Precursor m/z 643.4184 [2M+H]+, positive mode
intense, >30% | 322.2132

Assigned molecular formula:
C17H27N3O3
Which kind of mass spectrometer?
Bruker timsTOF Pro 2
Collision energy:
20 eV
CCS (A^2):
255.5
